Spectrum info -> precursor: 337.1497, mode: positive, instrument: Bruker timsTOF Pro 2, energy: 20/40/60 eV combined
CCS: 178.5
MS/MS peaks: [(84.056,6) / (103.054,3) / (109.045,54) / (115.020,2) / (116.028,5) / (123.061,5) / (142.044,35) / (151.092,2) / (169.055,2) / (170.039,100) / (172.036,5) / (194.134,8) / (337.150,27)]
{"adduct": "[M+H]+", "formula": "C16H21FN4OS", "groups": "amide; thioether; benzene ring; aryl fluoride", "smiles": "CC(Sc1nncn1C)C(=O)NCC(C)(C)c1ccccc1F", "name": "N-[2-(2-fluorophenyl)-2-methylpropyl]-2-[(4-methyl-4H-1,2,4-triazol-3-yl)sulfanyl]propanamide"}
